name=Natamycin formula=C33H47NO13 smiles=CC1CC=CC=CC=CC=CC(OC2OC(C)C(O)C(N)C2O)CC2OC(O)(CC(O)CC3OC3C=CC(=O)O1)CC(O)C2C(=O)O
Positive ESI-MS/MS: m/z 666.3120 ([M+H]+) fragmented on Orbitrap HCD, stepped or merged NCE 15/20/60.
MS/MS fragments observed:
tall (above 30% of base peak): m/z 79.0540 81.0695 85.0280 [C4H5O2+] 91.0540 93.0697 95.0124 [C5H3O2+] 95.0489 [C6H7O+] 105.0699 117.0698 129.0701 131.0857 157.1012 159.1165 183.1176 243.1387
